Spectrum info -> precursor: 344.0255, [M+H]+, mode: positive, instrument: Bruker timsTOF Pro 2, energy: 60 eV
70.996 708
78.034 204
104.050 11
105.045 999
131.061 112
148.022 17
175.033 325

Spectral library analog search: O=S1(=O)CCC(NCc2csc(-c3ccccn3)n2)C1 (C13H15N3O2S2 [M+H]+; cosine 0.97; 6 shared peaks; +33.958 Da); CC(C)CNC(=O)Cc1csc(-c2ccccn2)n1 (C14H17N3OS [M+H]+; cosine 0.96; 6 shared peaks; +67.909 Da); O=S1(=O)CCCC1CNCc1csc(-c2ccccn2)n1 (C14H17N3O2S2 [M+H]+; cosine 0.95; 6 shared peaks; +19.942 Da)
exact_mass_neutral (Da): 343.0173
Molecular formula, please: C12H8F3N5S2
Annotated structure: FC(F)(F)c1nnc(NCc2csc(-c3ccccn3)n2)s1
